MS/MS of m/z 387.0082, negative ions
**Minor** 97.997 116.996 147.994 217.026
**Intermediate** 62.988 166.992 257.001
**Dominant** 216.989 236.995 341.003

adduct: [M+HCOO]-
neutral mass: 342.0114
formula: C8H5F11O2
groups: carboxylic acid, trifluoromethyl
smiles: O=C(O)CCC(F)(F)C(F)(F)C(F)(F)C(F)(F)C(F)(F)F
name: 2H,2H,3H,3H-Perfluorooctanoic acid
instrument: Orbitrap ID-X, MSn scans merged into one pseudo-MS2
collision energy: merged NCE 15/20/40/60
